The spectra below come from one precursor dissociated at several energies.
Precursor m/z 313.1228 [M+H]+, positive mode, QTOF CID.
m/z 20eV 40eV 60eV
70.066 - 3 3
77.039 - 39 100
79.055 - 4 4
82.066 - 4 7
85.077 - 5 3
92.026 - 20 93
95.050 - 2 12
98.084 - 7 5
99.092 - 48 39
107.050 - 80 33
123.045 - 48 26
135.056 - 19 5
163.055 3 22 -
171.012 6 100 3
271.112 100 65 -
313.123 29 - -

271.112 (C12H19N2O3S+) dominates at low energy and 77.039 (C6H5+) at high energy.
FORMULA: C14H20N2O4S
SMILES: N1(C(C)=O)CCCN(S(=O)(=O)c2ccc(OC)cc2)CC1
